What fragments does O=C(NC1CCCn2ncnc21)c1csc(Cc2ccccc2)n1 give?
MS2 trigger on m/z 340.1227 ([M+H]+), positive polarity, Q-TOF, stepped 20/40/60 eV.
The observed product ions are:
91.055:14 122.072:100 134.019:25 174.037:4 202.032:59 219.059:12 220.043:4 340.123:87
